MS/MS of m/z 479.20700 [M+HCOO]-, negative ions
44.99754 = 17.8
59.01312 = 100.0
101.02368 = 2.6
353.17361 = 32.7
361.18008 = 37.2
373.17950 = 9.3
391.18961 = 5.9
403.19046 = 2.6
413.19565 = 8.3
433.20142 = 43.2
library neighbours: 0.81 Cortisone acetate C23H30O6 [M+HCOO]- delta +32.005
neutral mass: 434.2105
candidate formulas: C11H29F2N10O4P (+2.1 ppm), C24H31FO6 (-3.8 ppm), C14H28FN10O3P (+4.7 ppm); 77 CHNOPSFCl formulas within 5 ppm
formula: C24H31FO6
fragments: 433.20142 C24H30FO6-, 413.19565 C24H29O6-, 361.18008 C24H25O3-, 353.17361 C22H25O4-, 59.01312 C2H3O2-, 44.99754 CHO2-
class: Lipids and lipid-like molecules > Steroids and steroid derivatives > Pregnane steroids
smiles: CC(=O)OCC(=O)C1(O)C(C)CC2C3CCC4=CC(=O)C=CC4(C)C3(F)C(O)CC21C
name: Dexamethasone acetate
instrument: Orbitrap ID-X
collision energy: 20% (normalized)
